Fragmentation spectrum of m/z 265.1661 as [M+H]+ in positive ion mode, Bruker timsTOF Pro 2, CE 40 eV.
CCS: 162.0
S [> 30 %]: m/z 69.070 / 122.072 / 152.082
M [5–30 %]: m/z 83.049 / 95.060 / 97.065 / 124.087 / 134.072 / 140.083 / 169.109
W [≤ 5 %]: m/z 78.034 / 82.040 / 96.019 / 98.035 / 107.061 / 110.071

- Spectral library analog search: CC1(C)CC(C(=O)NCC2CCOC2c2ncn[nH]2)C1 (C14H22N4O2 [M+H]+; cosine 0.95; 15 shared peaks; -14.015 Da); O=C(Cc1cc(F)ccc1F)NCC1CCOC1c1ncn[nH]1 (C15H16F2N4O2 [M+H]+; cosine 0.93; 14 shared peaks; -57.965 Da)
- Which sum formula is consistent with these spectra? C13H20N4O2
- Assign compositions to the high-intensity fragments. 169.109 C7H13N4O+, 152.082 C7H10N3O+, 140.083 C6H10N3O+, 134.072 C7H8N3+, 124.087 C6H10N3+, 122.072 C6H8N3+, 83.049 C5H7O+, 69.070 C5H9+
- Annotation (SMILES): O=C(NCC1CCOC1c1ncn[nH]1)C1CCCC1
